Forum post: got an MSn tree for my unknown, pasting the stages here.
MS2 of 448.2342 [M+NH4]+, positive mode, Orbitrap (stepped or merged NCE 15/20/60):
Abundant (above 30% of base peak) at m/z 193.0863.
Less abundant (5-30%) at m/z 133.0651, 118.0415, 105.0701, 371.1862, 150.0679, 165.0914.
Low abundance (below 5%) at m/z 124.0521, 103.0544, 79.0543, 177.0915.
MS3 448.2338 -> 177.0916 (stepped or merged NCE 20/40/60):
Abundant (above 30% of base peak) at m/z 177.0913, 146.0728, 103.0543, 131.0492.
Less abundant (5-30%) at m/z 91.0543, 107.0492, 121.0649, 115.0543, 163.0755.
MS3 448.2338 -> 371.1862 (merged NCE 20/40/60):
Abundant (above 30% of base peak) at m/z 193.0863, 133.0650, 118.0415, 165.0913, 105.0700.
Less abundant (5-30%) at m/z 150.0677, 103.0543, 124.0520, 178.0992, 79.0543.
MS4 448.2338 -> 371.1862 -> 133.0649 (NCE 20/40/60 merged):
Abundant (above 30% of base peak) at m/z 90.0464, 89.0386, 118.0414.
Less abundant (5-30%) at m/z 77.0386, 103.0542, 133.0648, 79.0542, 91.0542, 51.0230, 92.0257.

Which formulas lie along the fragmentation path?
C24H34NO7+ -(C13H21NO5)-> C11H13O2+
C24H34NO7+ -(C2H7NO2)-> C22H27O5+ -(C13H18O4)-> C9H9O+
What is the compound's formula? C24H30O7
Q: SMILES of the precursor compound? C=CCc1cc(OC)c(OC(C)C(OC(C)=O)c2ccc(OC)c(OC)c2)c(OC)c1
Assigned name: Maceneolignan H
Natural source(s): Myristica fragrans
